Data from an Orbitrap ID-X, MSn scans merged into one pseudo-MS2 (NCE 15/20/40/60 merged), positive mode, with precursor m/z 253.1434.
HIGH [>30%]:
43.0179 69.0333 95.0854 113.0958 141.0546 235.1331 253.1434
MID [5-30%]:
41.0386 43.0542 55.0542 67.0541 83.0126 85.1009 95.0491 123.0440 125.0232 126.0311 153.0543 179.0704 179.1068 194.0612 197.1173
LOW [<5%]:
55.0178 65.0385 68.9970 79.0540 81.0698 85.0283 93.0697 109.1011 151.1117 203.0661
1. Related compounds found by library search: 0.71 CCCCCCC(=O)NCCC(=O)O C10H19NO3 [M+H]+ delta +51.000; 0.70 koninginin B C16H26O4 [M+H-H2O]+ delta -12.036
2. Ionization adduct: [M+H-H2O]+
3. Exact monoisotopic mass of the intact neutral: 270.1467
4. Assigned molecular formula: C14H22O5
5. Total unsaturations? 4
6. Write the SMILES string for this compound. Cc1c(O)cc(CC(O)C(C)C(O)C(C)C)oc1=O
